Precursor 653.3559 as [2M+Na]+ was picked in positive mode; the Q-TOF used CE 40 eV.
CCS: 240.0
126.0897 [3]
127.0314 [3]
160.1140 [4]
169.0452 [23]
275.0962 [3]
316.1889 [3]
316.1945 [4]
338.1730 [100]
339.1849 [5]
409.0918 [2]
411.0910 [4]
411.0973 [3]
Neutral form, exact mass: 315.1834. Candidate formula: C19H25NO3. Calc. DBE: 8. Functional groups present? carboxylic acid, amide, benzene ring. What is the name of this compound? 4-{[(6-methyl-2,3-dihydro-1H-inden-1-yl)carbamoyl]methyl}cyclohexane-1-carboxylic acid. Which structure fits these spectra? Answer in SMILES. Cc1ccc2c(c1)C(NC(=O)CC1CCC(C(=O)O)CC1)CC2.
